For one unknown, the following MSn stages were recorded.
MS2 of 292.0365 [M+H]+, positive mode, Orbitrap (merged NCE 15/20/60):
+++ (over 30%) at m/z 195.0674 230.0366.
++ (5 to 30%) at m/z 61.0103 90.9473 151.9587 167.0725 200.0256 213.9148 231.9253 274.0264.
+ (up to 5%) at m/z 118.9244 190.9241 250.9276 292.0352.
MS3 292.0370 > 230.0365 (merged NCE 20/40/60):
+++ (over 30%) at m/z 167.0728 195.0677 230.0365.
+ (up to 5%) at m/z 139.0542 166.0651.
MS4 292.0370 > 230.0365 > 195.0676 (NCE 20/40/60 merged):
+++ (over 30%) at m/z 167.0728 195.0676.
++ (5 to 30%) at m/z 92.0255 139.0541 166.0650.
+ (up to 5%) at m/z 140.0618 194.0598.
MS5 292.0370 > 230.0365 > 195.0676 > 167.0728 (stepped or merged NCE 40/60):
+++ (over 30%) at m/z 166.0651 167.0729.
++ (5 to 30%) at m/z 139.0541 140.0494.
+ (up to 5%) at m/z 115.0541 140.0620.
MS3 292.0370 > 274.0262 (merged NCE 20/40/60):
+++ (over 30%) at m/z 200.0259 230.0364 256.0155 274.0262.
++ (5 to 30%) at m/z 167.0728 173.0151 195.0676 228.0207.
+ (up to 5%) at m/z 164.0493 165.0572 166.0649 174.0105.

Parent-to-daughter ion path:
C14H11ClNO4+ -(CH2O3)-> C13H9ClNO+ -(Cl)-> C13H9NO+ -(CO)-> C12H9N+
C14H11ClNO4+ -(H2O)-> C14H9ClNO3+
Q: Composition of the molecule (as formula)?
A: C14H10ClNO4
Q: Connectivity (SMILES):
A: O=C(O)c1ccccc1Nc1cc(Cl)ccc1C(=O)O
Q: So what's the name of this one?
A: Lobenzarit
